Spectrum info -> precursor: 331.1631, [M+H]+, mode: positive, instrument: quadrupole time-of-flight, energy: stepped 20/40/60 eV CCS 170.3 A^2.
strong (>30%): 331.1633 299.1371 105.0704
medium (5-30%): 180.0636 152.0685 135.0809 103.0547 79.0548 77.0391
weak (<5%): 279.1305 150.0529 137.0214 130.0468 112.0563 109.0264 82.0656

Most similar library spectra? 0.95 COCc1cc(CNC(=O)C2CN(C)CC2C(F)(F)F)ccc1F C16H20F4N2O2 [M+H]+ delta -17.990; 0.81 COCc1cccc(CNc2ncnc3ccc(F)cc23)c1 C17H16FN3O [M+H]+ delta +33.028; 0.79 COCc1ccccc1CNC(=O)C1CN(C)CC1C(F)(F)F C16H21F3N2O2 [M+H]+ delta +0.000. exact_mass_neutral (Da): 330.1555. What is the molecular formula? C16H21F3N2O2. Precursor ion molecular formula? C16H22F3N2O2+. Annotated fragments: 299.1371 C15H18F3N2O+, 180.0636 C7H9F3NO+, 152.0685 C6H9F3N+, 150.0529 C6H7F3N+, 135.0809 C9H11O+, 105.0704 C8H9+, 103.0547 C8H7+, 77.0391 C6H5+. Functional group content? amide, methoxy, tertiary amine, benzene ring, pyrrolidine, trifluoromethyl. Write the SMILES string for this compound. FC(F)(F)C1CN(C)CC1C(=O)NCc1cccc(COC)c1. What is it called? (3S,4S)-N-{[3-(methoxymethyl)phenyl]methyl}-1-methyl-4-(trifluoromethyl)pyrrolidine-3-carboxamide.
